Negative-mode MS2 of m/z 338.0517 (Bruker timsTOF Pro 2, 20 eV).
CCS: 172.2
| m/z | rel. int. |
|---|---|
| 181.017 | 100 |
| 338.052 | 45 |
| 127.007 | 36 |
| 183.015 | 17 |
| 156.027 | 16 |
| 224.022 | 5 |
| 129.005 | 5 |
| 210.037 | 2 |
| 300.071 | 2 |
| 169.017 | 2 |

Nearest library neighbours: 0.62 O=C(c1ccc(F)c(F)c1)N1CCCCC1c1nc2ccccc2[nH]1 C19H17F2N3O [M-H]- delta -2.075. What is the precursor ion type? [M-H]-. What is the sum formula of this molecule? C15H12ClF2N3O2. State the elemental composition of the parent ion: C15H11ClF2N3O2-. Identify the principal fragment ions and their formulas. 224.022 C9H7ClN3O2-, 181.017 C8H6ClN2O-, 156.027 C7H4F2NO-, 127.007 C5H4ClN2-. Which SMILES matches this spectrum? O=C(CCNC(=O)c1ccc(F)cc1F)Nc1ccc(Cl)cn1. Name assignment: N-(5-chloropyridin-2-yl)-3-[(2,4-difluorophenyl)formamido]propanamide.
